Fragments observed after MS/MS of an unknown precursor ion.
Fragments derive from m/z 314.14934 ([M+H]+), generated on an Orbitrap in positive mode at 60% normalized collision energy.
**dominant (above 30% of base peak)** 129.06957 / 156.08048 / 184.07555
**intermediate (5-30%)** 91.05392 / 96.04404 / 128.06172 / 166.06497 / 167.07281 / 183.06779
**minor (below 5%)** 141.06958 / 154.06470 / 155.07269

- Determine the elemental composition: C17H19N3O3
- Putative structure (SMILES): CC(=O)NCC(=O)N(C)Cc1cccnc1Oc1ccccc1
- What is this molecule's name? 2-ACETAMIDO-N-METHYL-N-[(2-PHENOXYPYRIDIN-3-YL)METHYL]ACETAMIDE
